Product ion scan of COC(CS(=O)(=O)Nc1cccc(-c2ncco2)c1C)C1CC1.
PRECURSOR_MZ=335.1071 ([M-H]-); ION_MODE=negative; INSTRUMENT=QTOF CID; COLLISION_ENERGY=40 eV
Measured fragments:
172.0641 [1.00] 173.0720 [0.46] [C10H9N2O-] 303.0815 [0.24] [C15H15N2O3S-] 131.0169 [0.22] [C5H7O2S-] 261.0705 [0.06] [C13H13N2O2S-] 335.1067 [0.05] [C16H19N2O4S-] 171.0565 [0.03] [C10H7N2O-] 163.0428 [0.03] [C6H11O3S-] 143.0619 [0.03] [C9H7N2-] 144.0690 [0.03] [C9H8N2-] 130.0532 [0.02] [C8H6N2-]
CCS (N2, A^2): 179.3
